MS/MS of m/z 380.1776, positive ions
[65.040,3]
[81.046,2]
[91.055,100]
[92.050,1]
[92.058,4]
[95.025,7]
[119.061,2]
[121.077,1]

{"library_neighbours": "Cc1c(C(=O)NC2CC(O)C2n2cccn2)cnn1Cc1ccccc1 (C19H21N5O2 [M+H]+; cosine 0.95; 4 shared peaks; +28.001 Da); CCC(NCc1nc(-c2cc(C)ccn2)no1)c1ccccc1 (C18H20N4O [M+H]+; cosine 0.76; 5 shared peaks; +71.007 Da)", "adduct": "[M+H]+", "formula": "C22H22FN3O2", "precursor_ion": "C22H23FN3O2+", "fragments": "95.025 C4H3N2O+, 91.055 C7H7+", "diagnostic_ions": "91.055 = benzyl/tropylium", "smiles": "Cc1cc(F)ccc1NC(=O)C1CCOC1c1ccnn1Cc1ccccc1", "instrument": "Bruker timsTOF Pro 2", "collision_energy": "60 eV", "ccs": "193.0"}
